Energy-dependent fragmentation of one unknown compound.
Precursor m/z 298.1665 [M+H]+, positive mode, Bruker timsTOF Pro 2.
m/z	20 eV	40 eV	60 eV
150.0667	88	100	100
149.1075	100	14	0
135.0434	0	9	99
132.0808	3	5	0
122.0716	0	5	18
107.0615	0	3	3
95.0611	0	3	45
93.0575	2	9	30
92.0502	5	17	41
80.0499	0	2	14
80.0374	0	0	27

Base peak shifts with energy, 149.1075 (C9H13N2+) first, then 150.0667 (C7H8N3O+) at the top of the ramp.
What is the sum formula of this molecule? C16H19N5O. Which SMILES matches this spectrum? c1ccc(CN(C(=O)Nc2cnc(CC)nc2)C2CC2)nc1.
